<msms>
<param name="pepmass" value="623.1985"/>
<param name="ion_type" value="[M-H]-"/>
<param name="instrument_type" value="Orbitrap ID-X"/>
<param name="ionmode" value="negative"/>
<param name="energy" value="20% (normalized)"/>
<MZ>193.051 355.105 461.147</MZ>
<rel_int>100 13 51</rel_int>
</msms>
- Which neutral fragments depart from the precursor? C6H10O5 (an anhydrohexose) to 461.147
- Molecular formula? C29H36O15
- What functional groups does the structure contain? ester, alcohol, methoxy, glycoside, benzene ring
- Resolved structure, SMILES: COc1cc(C=CC(=O)OCc2ccc(OC3OC(CO)C(O)C(O)C3O)cc2)ccc1OC1OC(CO)C(O)C(O)C1O
- What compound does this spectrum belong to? Bletilloside A
